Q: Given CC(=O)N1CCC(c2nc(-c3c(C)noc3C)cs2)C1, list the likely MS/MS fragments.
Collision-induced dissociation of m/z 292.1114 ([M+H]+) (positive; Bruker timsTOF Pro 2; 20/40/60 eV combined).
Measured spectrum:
(292.112,100%) [C14H18N3O2S+] (221.075,66%) [C11H13N2OS+] (250.102,57%) [C12H16N3OS+] (191.028,17%) [C9H7N2OS+] (154.033,10%) (206.052,9%) [C10H10N2OS+] (179.065,8%) [C9H11N2S+] (152.054,7%) (181.044,6%) [C8H9N2OS+] (180.051,5%) [C9H10NOS+] (112.022,5%) [C5H6NS+] (85.011,4%).
Ion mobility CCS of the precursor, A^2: 163.4
